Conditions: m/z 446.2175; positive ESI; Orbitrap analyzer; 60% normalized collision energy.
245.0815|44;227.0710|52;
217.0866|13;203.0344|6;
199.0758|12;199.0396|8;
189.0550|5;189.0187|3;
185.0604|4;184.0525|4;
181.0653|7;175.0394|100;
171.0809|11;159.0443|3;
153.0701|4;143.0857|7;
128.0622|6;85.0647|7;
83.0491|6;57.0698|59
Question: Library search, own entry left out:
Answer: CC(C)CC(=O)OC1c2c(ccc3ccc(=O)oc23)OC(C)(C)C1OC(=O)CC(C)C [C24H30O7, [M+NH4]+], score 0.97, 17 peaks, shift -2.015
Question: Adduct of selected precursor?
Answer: [M+NH4]+
Question: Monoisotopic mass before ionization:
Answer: 428.1835
Question: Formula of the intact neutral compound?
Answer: C24H28O7
Question: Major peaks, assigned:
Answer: 245.0815 C14H13O4+; 227.0710 C14H11O3+; 217.0866 C13H13O3+; 199.0758 C13H11O2+; 199.0396 C12H7O3+; 175.0394 C10H7O3+; 171.0809 C12H11O+; 57.0698 C4H9+
Question: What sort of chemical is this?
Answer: Pyranocoumarins
Question: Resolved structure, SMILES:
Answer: CC(C)=CC(=O)OC1c2c(ccc3ccc(=O)oc23)OC(C)(C)C1OC(=O)CC(C)C
Question: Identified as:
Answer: [8,8-dimethyl-10-(3-methylbut-2-enoyloxy)-2-oxo-9,10-dihydropyrano[2,3-f]chromen-9-yl] 3-methylbutanoate
Question: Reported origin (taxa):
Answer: Glehnia littoralis
